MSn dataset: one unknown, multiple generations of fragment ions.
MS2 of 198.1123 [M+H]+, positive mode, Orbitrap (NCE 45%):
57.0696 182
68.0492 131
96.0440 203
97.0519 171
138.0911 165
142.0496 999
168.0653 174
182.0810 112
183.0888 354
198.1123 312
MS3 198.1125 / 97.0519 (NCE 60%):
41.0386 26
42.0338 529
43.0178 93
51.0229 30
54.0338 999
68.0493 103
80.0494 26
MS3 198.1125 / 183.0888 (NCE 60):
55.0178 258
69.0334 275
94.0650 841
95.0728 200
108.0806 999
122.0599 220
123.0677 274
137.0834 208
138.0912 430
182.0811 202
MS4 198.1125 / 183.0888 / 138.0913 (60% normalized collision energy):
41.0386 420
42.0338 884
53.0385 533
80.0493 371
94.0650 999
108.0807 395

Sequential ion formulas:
C10H16NO3+, minus C5H9O2 gives C5H7NO+
C10H16NO3+, minus CH3 gives C9H13NO3+, minus CHO2 gives C8H12NO+
{"formula": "C10H15NO3", "smiles": "Cc1nc(C(C)(C)C)oc1CC(=O)O"}
